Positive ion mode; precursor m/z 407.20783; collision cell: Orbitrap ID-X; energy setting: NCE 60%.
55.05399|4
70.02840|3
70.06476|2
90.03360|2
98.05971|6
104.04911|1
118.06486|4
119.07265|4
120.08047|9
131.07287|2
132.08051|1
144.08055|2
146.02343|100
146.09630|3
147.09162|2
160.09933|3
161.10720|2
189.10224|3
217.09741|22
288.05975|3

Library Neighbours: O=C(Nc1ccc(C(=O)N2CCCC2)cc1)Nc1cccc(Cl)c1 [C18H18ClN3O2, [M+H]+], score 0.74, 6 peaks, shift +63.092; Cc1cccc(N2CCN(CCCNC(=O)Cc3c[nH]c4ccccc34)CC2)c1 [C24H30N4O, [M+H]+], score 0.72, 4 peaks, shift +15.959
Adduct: [M+H]+
Neutral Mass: 406.2005
Candidate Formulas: C23H26N4O3 (+0.2 ppm), C15H27F5N4O3 (+0.5 ppm), C19H35Cl2F3O (-2.8 ppm); 50 CHNOPSFCl formulas within 5 ppm
Formula: C23H26N4O3
Fragments: 217.09741 C12H13N2O2+, 146.02343 C8H4NO2+, 120.08047 C8H10N+
Rdbe: 13
Groups: amide; aniline nitrogen; benzene ring; piperazine; pyrrolidine
Smiles: C1CCN(C(=O)c2ccc(NC(=O)C(=O)N3CCN(c4ccccc4)CC3)cc2)C1
